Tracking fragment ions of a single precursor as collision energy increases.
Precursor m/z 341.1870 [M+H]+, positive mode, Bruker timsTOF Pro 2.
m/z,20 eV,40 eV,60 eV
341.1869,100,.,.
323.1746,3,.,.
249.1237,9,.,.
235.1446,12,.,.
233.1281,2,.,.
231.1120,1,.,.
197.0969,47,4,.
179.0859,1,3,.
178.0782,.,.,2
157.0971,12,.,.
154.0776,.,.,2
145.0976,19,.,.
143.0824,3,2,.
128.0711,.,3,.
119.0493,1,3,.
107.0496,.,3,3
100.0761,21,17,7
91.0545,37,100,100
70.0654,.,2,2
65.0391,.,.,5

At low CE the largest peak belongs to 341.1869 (C20H25N2O3+); by high CE, 91.0545 (C7H7+) is largest.
{"fragments": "235.1446 C13H19N2O2+; 197.0969 C14H13O+; 157.0971 C7H13N2O2+; 145.0976 C6H13N2O2+; 100.0761 C5H10NO+; 91.0545 C7H7+", "formula": "C20H24N2O3", "smiles": "CN1CCOC(C(=O)NCc2ccccc2OCc2ccccc2)C1", "name": "N-{[2-(benzyloxy)phenyl]methyl}-4-methylmorpholine-2-carboxamide"}
